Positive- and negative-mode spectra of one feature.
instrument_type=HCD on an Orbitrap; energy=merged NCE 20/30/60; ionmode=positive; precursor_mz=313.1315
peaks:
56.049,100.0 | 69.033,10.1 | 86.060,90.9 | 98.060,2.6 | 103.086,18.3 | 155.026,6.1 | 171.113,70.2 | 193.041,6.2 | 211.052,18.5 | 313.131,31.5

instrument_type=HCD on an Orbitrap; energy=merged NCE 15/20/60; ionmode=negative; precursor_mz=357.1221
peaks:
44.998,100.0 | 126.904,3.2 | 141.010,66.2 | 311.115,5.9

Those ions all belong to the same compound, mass 312.1242 from 313.1315 as [M+H]+; 312.1239 from 357.1221 as [M+HCOO]-.
{"formula": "C15H21ClN2O3", "fragments": "from the [M+H]+ precursor, 211.052 C11H12ClO2+; 171.113 C8H15N2O2+; 103.086 C4H11N2O+; 86.060 C4H8NO+; 56.049 C3H6N+", "smiles": "Cc1cc(Cl)ccc1OCCCC(=O)NN1CCOCC1", "name": "4-(4-Chloro-2-methylphenoxy)-N-(4-morpholinyl)butanamide"}
